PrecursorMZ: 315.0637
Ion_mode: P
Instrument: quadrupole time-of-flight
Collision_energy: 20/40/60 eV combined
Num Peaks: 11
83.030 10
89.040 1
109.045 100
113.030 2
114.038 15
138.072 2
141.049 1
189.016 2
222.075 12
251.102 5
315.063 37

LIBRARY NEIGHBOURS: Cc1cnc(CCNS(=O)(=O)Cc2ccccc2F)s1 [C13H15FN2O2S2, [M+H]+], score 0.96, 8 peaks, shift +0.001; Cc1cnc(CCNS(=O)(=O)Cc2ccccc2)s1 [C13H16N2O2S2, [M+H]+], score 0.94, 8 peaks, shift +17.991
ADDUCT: [M+H]+
NEUTRAL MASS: 314.0559
CANDIDATE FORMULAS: C13H15FN2O2S2 (+1.7 ppm), C16H6N6O2 (+3.8 ppm), C21H8F2O (+6.7 ppm), C13H10N6O2S (-6.9 ppm), C10H19O7PS (-7.9 ppm); 78 CHNOPSFCl formulas within 10 ppm
FORMULA: C13H15FN2O2S2
PRECURSOR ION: C13H16FN2O2S2+
DIAGNOSTIC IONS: 109.045 = fluorobenzyl
NAME: 1-(3-fluorophenyl)-N-[2-(5-methyl-1,3-thiazol-2-yl)ethyl]methanesulfonamide
SMILES: O=S(=O)(Cc1cccc(F)c1)NCCc1ncc(C)s1
